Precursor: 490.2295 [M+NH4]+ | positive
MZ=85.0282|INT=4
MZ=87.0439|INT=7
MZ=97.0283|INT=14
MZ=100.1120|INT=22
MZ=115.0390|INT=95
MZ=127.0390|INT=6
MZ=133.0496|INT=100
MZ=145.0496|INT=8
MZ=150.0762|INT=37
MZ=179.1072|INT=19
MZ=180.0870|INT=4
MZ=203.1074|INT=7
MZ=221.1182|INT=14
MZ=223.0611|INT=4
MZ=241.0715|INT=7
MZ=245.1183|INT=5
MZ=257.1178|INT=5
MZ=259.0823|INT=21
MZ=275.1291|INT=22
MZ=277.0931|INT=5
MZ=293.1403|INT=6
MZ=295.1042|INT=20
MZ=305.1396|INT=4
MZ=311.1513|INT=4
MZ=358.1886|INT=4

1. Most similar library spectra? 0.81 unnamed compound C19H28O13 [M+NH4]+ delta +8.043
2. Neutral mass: 472.1945
3. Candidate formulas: C15H31F2N8O3PS (+2.4 ppm), C22H32O11 (+2.6 ppm), C22H31F2N2O5P (+3.8 ppm), C19H36Cl2FN4O2P (+4.2 ppm), C21H33FN4O3S2 (-4.5 ppm); 122 CHNOPSFCl formulas within 5 ppm
4. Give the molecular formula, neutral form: C22H32O11
5. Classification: Organooxygen compounds / Carbohydrates and carbohydrate conjugates
6. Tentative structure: CC(C)=CCc1cc(OC2OC(COC3OCC(O)(CO)C3O)C(O)C(O)C2O)ccc1O
7. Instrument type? Orbitrap ID-X
8. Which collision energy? NCE 15%
